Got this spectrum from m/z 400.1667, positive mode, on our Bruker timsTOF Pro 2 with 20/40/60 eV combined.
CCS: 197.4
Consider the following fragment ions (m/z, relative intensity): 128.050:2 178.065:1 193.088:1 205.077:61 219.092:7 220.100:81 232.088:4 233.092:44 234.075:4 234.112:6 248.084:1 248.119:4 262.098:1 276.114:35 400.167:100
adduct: [M+H]+
formula: C24H21N3O3
smiles: COc1ccccc1OCCNC(=O)c1cc(-c2cccnc2)nc2ccccc12
